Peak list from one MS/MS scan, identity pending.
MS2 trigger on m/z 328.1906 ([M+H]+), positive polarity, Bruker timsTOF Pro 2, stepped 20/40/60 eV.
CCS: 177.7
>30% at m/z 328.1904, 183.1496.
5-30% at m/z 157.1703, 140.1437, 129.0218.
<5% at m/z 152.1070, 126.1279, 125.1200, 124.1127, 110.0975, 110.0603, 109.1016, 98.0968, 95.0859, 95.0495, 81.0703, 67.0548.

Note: [M+H]+ assumed; M = 328.1906 - 1.0073 = 327.1833 Da.
Mass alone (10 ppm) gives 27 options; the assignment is C15H26ClN5O, error +2.2 ppm, RDBE 5.
Major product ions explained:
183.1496 C10H19N2O+, loss of C5H8ClN3
157.1703 C9H21N2+, loss of C6H6ClN3O
140.1437 C9H18N+, loss of C6H9ClN4O
129.0218 C5H6ClN2+, loss of C10H21N3O
109.1016 C8H13+, loss of C7H14ClN5O
Substructure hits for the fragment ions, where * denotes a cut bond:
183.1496 *C(=O)NCC1N(C)CCCC1(C)C
157.1703 *NCC1N(C)CCCC1(C)C
140.1437 *CC1N(C)CCCC1(C)C
129.0218 *Cc1nn(C)cc1Cl
Structure: CN1CCCC(C)(C)C1CNC(=O)NCc1nn(C)cc1Cl (C15H26ClN5O).
Some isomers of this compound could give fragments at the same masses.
